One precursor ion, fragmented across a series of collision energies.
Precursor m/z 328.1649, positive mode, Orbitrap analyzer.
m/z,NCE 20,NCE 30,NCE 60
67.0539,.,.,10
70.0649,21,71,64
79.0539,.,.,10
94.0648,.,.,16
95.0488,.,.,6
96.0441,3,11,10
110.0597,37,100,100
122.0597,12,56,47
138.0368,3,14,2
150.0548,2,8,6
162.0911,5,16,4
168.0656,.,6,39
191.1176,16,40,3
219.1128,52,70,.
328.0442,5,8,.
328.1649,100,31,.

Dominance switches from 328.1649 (C18H22N3O3+) to 110.0597 (C6H8NO+) across the collision energy range.
Anyone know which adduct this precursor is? [M+H]+
Assign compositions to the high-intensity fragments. 219.1128 C12H15N2O2+, 191.1176 C11H15N2O+, 162.0911 C10H12NO+, 122.0597 C7H8NO+, 110.0597 C6H8NO+, 96.0441 C5H6NO+, 94.0648 C6H8N+, 70.0649 C4H8N+
State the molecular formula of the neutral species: C18H21N3O3
Molecular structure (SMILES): C1CN(C(=O)c2noc3c2CCCC3)CC1Oc1ccc(C)cn1
